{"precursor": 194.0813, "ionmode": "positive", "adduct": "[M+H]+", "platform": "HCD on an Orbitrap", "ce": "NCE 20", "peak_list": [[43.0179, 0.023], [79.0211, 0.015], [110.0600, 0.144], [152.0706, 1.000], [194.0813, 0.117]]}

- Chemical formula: C10H11NO3
- So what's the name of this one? Diacetamate
- Connectivity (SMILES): CC(=O)Nc1ccc(OC(C)=O)cc1
